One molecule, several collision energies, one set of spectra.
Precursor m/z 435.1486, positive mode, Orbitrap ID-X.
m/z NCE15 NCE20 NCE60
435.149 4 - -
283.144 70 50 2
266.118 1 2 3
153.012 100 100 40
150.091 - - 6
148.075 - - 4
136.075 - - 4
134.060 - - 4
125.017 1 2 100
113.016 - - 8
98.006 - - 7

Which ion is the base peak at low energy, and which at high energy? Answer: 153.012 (C6H5N2OS+) and 125.017 (C5H5N2S+), respectively.
Adduct	[M+H]+
Fragments	283.144 C17H19N2O2+, 153.012 C6H5N2OS+, 125.017 C5H5N2S+
Formula	C23H22N4O3S
Smiles	COc1ccc(C2=NN(C(=O)CSc3ncccn3)C(c3ccc(OC)cc3)C2)cc1
